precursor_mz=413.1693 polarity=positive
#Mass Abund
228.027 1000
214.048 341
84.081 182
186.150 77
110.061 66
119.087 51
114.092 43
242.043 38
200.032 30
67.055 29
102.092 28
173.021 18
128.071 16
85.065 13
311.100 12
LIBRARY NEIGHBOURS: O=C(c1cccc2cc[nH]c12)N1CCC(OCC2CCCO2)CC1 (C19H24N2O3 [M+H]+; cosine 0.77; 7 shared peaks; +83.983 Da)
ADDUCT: [M+H]+
FORMULA: C20H23F3N2O4
SMILES: O=C(c1cc2ccc(OC(F)(F)F)cc2[nH]1)N1CCC(OC2CCOCC2)CC1
INSTRUMENT: Bruker timsTOF Pro 2
COLLISION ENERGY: 40 eV
CCS: 199.8
